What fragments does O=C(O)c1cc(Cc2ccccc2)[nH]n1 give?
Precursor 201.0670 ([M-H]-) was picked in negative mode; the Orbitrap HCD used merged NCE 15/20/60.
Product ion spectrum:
157.0770 100
65.0141 48
116.0504 48
201.0668 18
40.0189 10
